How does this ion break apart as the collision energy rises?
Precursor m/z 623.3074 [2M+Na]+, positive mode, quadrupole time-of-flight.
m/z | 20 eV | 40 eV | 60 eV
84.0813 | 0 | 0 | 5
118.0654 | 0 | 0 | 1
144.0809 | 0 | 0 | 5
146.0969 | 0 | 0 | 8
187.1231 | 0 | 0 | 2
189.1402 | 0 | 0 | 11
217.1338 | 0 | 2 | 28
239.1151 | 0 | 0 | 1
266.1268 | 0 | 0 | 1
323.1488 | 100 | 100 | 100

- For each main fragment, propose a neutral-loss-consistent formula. 323.1488 C16H20N4NaO2+; 217.1338 C13H17N2O+; 189.1402 C12H17N2+
- Chemical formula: C16H20N4O2
- Annotated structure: Cc1nnc(CN(C)C2CCCN(c3ccccc3)C2=O)o1
- Can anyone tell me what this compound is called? 3-{methyl[(5-methyl-1,3,4-oxadiazol-2-yl)methyl]amino}-1-phenylpiperidin-2-one
